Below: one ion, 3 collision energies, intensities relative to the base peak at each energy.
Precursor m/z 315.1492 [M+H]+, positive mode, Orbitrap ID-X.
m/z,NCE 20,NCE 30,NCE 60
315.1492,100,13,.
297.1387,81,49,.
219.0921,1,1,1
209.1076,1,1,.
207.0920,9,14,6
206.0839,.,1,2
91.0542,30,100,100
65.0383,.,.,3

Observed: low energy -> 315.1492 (C21H19N2O+) base peak; high energy -> 91.0542 (C7H7+) base peak.
Fragments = 297.1387 C21H17N2+, 207.0920 C14H11N2+, 91.0542 C7H7+
Formula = C21H18N2O
Smiles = OC(c1ccccc1)c1nc2ccccc2n1Cc1ccccc1
